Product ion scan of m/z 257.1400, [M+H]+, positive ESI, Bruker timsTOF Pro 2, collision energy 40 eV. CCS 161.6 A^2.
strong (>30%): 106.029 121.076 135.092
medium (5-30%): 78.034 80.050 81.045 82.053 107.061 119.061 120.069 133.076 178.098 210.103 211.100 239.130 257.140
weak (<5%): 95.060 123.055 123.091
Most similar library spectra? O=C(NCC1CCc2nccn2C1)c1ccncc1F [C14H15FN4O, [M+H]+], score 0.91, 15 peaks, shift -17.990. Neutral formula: C14H16N4O. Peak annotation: 135.092 C8H11N2+, 121.076 C7H9N2+, 106.029 C6H4NO+. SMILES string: O=C(NCC1CCn2ccnc2C1)c1ccncc1.
